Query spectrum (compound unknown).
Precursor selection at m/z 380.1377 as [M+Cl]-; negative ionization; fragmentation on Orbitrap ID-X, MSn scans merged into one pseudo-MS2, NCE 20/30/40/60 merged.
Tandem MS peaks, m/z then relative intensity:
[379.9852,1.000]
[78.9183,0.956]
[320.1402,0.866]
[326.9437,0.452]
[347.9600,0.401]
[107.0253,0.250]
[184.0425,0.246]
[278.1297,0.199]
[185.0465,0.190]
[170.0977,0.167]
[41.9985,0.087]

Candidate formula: C18H23N3O4. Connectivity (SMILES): CC(C)(C)OC(=O)NC1(C#N)CCN(C(=O)OCc2ccccc2)C1.
